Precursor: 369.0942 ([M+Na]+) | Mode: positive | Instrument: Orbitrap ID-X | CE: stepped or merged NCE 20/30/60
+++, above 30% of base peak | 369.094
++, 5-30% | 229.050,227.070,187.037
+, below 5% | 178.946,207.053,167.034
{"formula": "C18H18O7", "smiles": "COC(=O)c1cc(O)cc(OC)c1C(=O)c1c(O)cc(C)cc1OC", "name": "Monomethylsulochrin"}
